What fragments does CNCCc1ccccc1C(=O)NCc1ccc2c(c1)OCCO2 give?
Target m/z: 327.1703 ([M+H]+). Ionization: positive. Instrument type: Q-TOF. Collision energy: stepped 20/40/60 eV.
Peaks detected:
77.039 8 (C6H5+)
105.070 5 (C8H9+)
123.044 11 (C7H7O2+)
144.081 6 (C10H10N+)
149.061 100 (C9H9O2+)
162.092 20 (C10H12NO+)
296.129 11 (C18H18NO3+)
327.171 21 (C19H23N2O3+)
CCS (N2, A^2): 185.0
